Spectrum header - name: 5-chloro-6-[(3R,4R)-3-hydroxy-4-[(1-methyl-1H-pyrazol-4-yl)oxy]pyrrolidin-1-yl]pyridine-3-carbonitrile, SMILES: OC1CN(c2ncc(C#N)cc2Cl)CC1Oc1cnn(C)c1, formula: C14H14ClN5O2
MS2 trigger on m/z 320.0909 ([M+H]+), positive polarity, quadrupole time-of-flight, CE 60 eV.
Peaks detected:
136.9908 95
141.0454 76
142.0522 100
166.0174 61
168.0562 37
169.0641 46
178.0177 93
204.0332 39
CCS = 179.1
